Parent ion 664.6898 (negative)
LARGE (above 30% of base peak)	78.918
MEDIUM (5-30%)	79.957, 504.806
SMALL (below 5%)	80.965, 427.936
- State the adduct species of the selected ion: [M-H]-
- what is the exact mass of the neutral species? 665.6982
- What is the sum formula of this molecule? C19H10Br4O5S
- Which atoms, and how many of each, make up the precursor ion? C19H9Br4O5S-
- Identify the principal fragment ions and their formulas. 504.806 C19H8Br3O2-, 80.965 HO3S-, 79.957 O3S-, 78.918 Br-
- What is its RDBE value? 13
- Compound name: Bromophenol blue
- Predicted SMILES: O=S1(=O)OC(c2cc(Br)c(O)c(Br)c2)(c2cc(Br)c(O)c(Br)c2)c2ccccc21
- Instrument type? Orbitrap ID-X
- Which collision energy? 60% (normalized)
